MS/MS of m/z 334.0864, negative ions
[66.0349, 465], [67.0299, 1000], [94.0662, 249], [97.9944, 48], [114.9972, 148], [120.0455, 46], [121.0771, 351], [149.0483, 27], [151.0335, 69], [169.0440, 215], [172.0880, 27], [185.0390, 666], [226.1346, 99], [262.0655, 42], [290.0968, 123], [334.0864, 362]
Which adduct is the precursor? [M-H]-. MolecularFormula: C15H17N3O4S. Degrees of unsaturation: 9. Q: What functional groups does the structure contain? carboxylic acid, aniline nitrogen, sulfonamide, benzene ring, pyrazole. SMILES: CN(c1ccc(C(=O)O)cc1)S(=O)(=O)c1ccnn1C1CCC1. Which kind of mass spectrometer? Orbitrap ID-X, MSn scans merged into one pseudo-MS2. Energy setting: stepped or merged NCE 20/30/40/60.
